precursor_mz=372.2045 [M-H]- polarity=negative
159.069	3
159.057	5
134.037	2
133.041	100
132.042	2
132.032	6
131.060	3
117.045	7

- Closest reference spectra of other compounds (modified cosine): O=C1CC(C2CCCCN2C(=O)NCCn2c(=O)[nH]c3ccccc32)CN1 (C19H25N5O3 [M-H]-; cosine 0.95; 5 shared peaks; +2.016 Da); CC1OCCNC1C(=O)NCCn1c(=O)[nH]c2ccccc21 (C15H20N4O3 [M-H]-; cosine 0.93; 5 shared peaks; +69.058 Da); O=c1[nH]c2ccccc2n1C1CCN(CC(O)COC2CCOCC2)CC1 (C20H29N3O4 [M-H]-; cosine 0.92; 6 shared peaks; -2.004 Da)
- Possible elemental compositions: C19H27N5O3 (+1.0 ppm), C11H31N7O5S (+2.8 ppm), C13H28N9O2P (+3.8 ppm), C17H26F3N5O (+7.6 ppm); 43 CHNOPSFCl formulas within 10 ppm
- Suggest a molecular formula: C19H27N5O3
- Resolved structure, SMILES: O=C(NCCn1c(=O)[nH]c2ccccc21)N1CCCC1CN1CCOCC1
- Instrument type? Bruker timsTOF Pro 2
- Which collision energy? 60 eV
- Collision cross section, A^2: 189.1
